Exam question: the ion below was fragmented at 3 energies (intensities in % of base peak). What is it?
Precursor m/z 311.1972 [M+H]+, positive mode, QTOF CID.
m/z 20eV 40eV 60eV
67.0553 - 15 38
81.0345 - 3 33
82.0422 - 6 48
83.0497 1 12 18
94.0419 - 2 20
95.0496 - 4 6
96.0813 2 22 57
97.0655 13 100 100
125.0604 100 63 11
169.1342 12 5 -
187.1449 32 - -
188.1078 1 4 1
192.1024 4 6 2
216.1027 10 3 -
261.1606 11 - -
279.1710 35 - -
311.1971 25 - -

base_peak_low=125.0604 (C7H9O2+); base_peak_high=97.0655 (C6H9O+)
fragments: 279.1710 C15H23N2O3+; 261.1606 C15H21N2O2+; 216.1027 C13H14NO2+; 187.1449 C9H19N2O2+; 169.1342 C9H17N2O+; 125.0604 C7H9O2+; 97.0655 C6H9O+; 96.0813 C6H10N+
formula: C16H26N2O4
smiles: COCc1ccc(CN2CCCC(O)(CC(=O)N(C)C)C2)o1
